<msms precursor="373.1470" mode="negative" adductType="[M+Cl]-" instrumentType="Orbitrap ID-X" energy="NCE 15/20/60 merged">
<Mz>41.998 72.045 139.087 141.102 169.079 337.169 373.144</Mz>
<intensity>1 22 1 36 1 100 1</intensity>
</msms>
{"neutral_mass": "338.1776", "precursor_ion": "C16H26ClN4O2S-", "formula": "C16H26N4O2S", "rdbe": "6", "smiles": "CNC(=O)C1CCCN(C(=O)Nc2sc(C)nc2CC(C)C)C1"}
